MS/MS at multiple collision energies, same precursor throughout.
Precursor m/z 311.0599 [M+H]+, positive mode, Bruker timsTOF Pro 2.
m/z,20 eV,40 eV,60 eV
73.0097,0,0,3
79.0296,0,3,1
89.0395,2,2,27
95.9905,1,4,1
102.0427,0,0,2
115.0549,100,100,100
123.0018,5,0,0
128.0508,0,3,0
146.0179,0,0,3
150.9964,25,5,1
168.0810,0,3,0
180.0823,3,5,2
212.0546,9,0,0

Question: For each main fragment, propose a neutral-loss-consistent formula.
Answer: 115.0549 C9H7+
Question: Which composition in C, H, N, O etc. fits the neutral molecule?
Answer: C15H10N4O2S
Question: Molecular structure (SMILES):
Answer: O=C(OCC#Cc1ccccc1)c1sccc1-n1cnnn1
